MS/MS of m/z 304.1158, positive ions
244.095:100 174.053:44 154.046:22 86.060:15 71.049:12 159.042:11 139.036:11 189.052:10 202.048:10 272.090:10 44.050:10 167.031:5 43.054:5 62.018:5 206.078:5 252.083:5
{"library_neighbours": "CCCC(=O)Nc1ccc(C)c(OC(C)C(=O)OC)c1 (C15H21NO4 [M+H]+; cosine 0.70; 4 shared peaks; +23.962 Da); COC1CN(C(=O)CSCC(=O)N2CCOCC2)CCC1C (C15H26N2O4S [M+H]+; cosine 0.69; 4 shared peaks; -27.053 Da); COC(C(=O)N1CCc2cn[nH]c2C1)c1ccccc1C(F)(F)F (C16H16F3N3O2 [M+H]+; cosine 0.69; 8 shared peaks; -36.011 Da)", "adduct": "[M+H]+", "candidate_formulas": "C14H16F3NO3 (+1.0 ppm), C12H18F5NS (+1.7 ppm), C11H18ClN5O3 (-4.3 ppm); 23 CHNOPSFCl formulas within 5 ppm", "formula": "C14H16F3NO3", "fragments": "244.095 C12H13F3NO+; 174.053 C8H7F3N+; 159.042 C8H6F3+; 86.060 C4H8NO+; 71.049 C4H7O+", "groups": "amide; alcohol; methoxy; benzene ring; trifluoromethyl", "smiles": "COC(C(=O)NC1CC(O)C1)c1ccccc1C(F)(F)F", "instrument": "Orbitrap ID-X", "collision_energy": "30% (normalized)"}
